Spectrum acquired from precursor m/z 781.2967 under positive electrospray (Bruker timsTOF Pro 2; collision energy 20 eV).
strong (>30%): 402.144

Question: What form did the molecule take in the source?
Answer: [2M+Na]+
Question: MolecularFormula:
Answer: C21H21N3O4
Question: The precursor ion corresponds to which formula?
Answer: C42H42N6NaO8+
